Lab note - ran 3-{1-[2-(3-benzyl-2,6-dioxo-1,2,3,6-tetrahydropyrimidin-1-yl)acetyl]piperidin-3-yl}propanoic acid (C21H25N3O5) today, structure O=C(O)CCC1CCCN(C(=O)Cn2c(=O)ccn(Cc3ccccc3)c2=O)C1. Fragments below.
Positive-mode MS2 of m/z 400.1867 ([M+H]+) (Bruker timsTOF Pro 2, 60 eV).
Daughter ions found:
91.0545 [1.00]; 120.0814 [0.12]; 96.0812 [0.08]; 96.0080 [0.08]; 158.1179 [0.05]
140.1081 [0.05]; 82.0291 [0.03]
